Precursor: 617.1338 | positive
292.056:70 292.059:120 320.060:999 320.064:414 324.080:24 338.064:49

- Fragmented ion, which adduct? [2M+Na]+
- Provide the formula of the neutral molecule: C11H15N5OS2
- MS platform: Bruker timsTOF Pro 2
- CE: 20/40/60 eV combined
- Collision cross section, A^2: 279.5
